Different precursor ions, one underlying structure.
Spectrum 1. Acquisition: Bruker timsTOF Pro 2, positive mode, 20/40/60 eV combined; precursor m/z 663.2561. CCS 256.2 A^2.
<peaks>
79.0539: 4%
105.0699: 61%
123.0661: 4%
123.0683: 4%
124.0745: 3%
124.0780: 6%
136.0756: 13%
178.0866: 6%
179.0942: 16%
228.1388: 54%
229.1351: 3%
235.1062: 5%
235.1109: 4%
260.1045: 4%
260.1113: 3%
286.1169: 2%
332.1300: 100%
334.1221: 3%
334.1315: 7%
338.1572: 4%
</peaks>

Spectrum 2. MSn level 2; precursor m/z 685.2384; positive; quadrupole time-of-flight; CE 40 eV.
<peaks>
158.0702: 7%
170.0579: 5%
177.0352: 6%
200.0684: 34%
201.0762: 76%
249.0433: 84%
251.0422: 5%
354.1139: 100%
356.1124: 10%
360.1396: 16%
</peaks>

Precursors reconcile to 331.1244 from 663.2561 as [2M+H]+, 331.1246 from 685.2384 as [2M+Na]+.
formula	C18H21NO3S
fragments	from the [2M+H]+ precursor, 332.1300 C18H22NO3S+; 178.0866 C10H12NO2+; 136.0756 C8H10NO+; 105.0699 C8H9+; 79.0539 C6H7+
smiles	O=S(Cc1cccc(C)c1)C(C)C(=O)Nc1ccccc1OC
